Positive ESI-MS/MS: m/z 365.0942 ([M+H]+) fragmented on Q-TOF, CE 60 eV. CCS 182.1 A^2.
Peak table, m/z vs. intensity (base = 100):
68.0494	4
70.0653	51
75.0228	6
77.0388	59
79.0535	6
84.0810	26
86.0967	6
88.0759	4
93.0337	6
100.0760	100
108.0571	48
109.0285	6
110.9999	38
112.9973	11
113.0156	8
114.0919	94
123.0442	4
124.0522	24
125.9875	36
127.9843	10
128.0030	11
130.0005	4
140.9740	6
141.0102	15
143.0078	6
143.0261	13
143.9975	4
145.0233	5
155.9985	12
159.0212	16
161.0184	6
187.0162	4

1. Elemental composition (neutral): C14H21ClN2O5S
2. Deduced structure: COc1cc(S(=O)(=O)NCCN2CCOCC2)c(OC)cc1Cl
